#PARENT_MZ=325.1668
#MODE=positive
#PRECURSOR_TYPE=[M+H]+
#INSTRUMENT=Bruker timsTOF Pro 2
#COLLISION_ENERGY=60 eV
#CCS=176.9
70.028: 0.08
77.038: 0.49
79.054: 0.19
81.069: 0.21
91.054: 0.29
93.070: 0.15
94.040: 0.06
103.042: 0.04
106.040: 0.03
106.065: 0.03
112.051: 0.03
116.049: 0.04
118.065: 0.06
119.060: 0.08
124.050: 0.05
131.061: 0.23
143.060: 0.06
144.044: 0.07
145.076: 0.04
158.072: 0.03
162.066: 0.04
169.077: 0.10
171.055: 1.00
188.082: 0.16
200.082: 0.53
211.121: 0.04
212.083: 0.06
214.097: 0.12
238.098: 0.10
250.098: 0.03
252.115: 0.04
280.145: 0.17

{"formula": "C18H20N4O2", "diagnostic_ions": "77.038 = phenyl", "groups": "amide; benzene ring; pyrrolidine; pyrimidine", "smiles": "NC(=O)C1C2CCCC2CN1c1nccc(Oc2ccccc2)n1"}
